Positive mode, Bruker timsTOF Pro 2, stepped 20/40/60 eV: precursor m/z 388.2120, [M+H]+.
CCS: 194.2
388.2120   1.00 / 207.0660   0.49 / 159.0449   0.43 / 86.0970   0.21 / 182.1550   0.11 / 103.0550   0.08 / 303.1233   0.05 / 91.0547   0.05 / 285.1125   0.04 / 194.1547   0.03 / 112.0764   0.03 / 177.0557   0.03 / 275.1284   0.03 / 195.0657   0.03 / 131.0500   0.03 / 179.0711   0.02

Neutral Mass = 387.2046
Formula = C22H29NO5
Precursor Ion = C22H30NO5+
Smiles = COc1c(C)c2c(c(O)c1CC=C(C)CCC(=O)N1CCCCC1)C(=O)OC2
Name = 7-hydroxy-5-methoxy-4-methyl-6-[3-methyl-6-oxo-6-(piperidin-1-yl)hex-2-en-1-yl]-1,3-dihydro-2-benzofuran-1-one
